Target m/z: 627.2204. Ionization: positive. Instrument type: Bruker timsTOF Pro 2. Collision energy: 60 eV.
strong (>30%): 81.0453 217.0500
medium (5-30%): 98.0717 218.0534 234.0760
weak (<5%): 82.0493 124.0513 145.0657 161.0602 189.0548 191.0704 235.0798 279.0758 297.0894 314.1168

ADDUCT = [2M+H]+
FORMULA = C16H15N3O4
SMILES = COc1ccc2c(CC(=O)NCc3cc[nH]n3)cc(=O)oc2c1
